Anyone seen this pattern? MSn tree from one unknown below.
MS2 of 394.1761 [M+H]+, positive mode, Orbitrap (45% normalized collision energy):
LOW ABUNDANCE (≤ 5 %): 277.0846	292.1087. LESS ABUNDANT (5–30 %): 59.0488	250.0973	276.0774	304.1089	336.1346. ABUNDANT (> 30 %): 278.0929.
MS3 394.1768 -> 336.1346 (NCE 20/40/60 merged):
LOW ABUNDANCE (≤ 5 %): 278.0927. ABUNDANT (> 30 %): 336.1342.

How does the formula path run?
C22H24N3O4+ -(C3H6O)-> C19H18N3O3+
What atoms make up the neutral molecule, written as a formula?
C22H23N3O4
Compound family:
Diazanaphthalenes / Benzodiazines
Any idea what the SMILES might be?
C#Cc1cccc(Nc2ncnc3cc(OCCOC)c(OCCOC)cc23)c1
Compound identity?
Erlotinib
